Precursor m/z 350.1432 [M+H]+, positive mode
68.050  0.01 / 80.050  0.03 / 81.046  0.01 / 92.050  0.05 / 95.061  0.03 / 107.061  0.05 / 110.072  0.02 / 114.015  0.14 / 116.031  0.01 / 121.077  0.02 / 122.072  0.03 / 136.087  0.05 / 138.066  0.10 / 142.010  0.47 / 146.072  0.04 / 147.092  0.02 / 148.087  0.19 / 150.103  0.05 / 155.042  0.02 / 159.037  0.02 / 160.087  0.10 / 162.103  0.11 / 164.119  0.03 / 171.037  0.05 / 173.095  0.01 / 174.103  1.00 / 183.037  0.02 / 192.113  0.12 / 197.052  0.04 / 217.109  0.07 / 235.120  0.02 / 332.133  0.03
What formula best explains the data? C16H17F2N5O2. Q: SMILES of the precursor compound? C(=O)(NCC1CCC(c2nc(C3CC3)n[nH]2)O1)c1ncc(F)cc1F. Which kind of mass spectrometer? Bruker timsTOF Pro 2. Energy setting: 40 eV. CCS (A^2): 176.9.
